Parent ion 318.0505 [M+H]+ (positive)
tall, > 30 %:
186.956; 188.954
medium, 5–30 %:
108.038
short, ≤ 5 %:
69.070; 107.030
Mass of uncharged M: 317.0427. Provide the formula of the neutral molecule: C13H17BrFNO2. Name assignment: N-[(2-bromo-5-fluorophenyl)methyl]-3-hydroxy-4-methylpentanamide. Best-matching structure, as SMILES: CC(C)C(O)CC(=O)NCc1cc(F)ccc1Br. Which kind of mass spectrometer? Bruker timsTOF Pro 2. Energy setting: 40 eV. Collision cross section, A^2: 163.4.
